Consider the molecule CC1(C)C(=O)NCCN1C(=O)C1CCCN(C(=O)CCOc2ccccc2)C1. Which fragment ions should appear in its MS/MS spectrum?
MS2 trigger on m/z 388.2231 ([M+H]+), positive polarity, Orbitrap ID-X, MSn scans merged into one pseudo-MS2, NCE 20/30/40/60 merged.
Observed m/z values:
(41.0386 107) = C3H5+|(55.0178 249) = C3H3O+|(56.0494 88) = C3H6N+|(67.0542 72) = C5H7+|(69.0698 161) = C5H9+|(79.0541 66) = C6H7+|(84.0807 795) = C5H10N+|(95.0490 98) = C6H7O+|(107.0490 144) = C7H7O+|(112.0756 999) = C6H10NO+|(124.0756 90) = C7H10NO+|(138.0913 141) = C8H12NO+|(166.0863 350) = C9H12NO2+|(232.1334 269) = C14H18NO2+|(260.1280 935) = C15H18NO3+|(388.2226 184) = C21H30N3O4+
